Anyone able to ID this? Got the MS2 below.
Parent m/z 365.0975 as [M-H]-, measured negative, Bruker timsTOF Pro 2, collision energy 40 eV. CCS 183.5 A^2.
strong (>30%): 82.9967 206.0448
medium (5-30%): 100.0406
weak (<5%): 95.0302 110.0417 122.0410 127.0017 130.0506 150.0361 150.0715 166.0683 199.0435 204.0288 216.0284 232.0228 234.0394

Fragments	206.0448 C11H9FNS-; 130.0506 C5H8NO3-; 110.0417 C6H5FN-; 100.0406 C4H6NO2-; 82.9967 C4H3S-
Formula	C17H19FN2O4S
Rdbe	9
Groups	amide, alcohol, benzene ring, thiophene, aryl fluoride
Name	N-(1,3-dihydroxy-2-methylpropan-2-yl)-N'-(4-fluorophenyl)-N'-[(thiophen-2-yl)methyl]ethanediamide
Smiles	CC(CO)(CO)NC(=O)C(=O)N(Cc1cccs1)c1ccc(F)cc1
